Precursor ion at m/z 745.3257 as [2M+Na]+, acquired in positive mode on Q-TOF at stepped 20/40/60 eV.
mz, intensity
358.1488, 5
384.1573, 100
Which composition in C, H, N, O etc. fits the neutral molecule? C18H24ClN5O
